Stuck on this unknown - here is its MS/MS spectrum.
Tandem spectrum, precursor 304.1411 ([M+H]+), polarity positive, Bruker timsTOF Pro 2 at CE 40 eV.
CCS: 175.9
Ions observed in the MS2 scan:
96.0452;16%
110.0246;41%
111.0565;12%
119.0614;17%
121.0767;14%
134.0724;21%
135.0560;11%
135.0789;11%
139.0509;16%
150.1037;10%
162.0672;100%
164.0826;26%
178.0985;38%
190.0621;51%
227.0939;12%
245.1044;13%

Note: [M+H]+ assumed; M = 304.1411 - 1.0073 = 303.1338 Da.
For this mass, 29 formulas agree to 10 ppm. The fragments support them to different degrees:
C14H17N5O3 +2.3 ppm, 97%
C9H18ClN9O +5.1 ppm, 73%
C14H17F4N3 -6.7 ppm, 58%
C9H15F2N9O -9.7 ppm, 80%
C14H17N5O3 explains m/z 110.0246 as C5H4NO2+, a fragment for which C9H15F2N9O has no subformula.
best_formula=C14H17N5O3 ppm_error=+2.3 rdbe=9
Can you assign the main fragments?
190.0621 C9H8N3O2+, loss of C5H10N2O
178.0985 C9H12N3O+, loss of C5H6N2O2
164.0826 C8H10N3O+, loss of C6H8N2O2
162.0672 C8H8N3O+, loss of C6H10N2O2
110.0246 C5H4NO2+, loss of C9H14N4O
Best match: 5-methyl-N-[(2R,3R)-1-methyl-2-(1-methyl-1H-pyrazol-5-yl)-5-oxopyrrolidin-3-yl]-1,2-oxazole-3-carboxamide (C14H17N5O3), SMILES Cc1cc(C(=O)NC2CC(=O)N(C)C2c2ccnn2C)no1
